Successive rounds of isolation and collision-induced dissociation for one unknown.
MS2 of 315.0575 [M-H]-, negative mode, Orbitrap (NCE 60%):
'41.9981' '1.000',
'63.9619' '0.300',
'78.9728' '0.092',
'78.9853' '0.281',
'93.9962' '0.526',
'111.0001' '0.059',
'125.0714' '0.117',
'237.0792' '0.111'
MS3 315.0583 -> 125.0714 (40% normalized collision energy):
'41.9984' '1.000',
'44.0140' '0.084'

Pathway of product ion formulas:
C13H16ClN2O3S- -(C7H7ClO2S)-> C6H9N2O-
Predicted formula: C13H17ClN2O3S
Compound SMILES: CS(=O)(=O)N1CCCC(NC(=O)c2cccc(Cl)c2)C1
